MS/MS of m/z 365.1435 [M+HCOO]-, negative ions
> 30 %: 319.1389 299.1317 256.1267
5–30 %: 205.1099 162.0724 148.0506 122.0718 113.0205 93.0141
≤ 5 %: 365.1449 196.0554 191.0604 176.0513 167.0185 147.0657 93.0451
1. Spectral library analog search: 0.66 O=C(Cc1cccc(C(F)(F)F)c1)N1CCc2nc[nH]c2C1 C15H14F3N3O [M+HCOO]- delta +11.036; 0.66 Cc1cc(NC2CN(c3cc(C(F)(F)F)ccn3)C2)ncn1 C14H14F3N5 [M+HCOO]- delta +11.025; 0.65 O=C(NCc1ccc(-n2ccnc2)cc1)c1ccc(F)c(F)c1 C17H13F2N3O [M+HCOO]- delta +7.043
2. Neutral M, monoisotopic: 320.1449
3. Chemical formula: C16H18F2N4O
4. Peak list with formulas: 319.1389 C16H17F2N4O-; 299.1317 C16H16FN4O-; 122.0718 C6H8N3-
5. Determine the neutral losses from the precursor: CH2O2 (formic acid from the adduct) to 319.1389
6. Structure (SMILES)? CCC(NC(=O)NCc1ccnc(C)n1)c1cc(F)ccc1F
7. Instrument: Bruker timsTOF Pro 2
8. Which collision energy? 20/40/60 eV combined
9. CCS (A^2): 188.5
